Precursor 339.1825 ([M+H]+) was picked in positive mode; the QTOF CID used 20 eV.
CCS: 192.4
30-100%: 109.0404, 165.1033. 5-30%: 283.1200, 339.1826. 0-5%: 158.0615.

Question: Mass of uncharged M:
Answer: 338.1743
Question: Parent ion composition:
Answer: C19H23N4O2+
Question: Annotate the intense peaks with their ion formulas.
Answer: 283.1200 C15H15N4O2+, 165.1033 C9H13N2O+, 109.0404 C5H5N2O+
Question: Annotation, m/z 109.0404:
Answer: C5H5N2O+
Question: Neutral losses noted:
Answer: C4H8 (butene) to 283.1200
Question: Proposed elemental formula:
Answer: C19H22N4O2
Question: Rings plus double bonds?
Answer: 11
Question: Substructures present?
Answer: amide, benzene ring, pyrazole
Question: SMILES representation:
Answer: Cc1c(C(=O)NCc2ncc(-c3ccccc3)o2)cnn1C(C)(C)C
